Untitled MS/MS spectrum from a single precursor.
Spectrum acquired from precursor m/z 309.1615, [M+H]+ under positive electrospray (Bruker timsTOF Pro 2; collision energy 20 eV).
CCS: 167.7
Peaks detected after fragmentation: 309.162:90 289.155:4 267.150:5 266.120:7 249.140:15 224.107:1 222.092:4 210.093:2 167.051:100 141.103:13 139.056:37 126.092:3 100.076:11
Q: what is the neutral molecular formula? C16H21FN2O3
Please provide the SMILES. COC(=O)C(c1ccc(F)cc1)N1CCCN(C(C)=O)CC1
